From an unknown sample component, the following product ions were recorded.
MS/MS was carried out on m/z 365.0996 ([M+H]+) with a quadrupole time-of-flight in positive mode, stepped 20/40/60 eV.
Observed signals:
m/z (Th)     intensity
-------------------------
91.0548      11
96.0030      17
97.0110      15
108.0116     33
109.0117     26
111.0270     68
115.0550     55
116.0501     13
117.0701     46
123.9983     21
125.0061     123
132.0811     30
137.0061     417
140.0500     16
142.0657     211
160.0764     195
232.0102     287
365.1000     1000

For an [M+H]+ ion, the uncharged species has mass 365.0996 - 1.0073 = 364.0923 Da.
Accurate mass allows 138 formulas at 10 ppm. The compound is C17H20N2O3S2 (+2.2 ppm, 9 rings plus double bonds).
Given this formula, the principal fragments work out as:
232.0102 C8H10NO3S2+, loss of C9H11N
160.0764 C10H10NO+, loss of C7H11NO2S2
142.0657 C10H8N+, loss of C7H13NO3S2
137.0061 C7H5OS+, loss of C10H16N2O2S
125.0061 C6H5OS+, loss of C11H16N2O2S
The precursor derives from N-{2-[5-(1,2,3,4-tetrahydroisoquinoline-2-carbonyl)thiophen-2-yl]ethyl}methanesulfonamide (C17H20N2O3S2), SMILES c1(C(=O)N2CCc3ccccc3C2)ccc(CCNS(C)(=O)=O)s1.
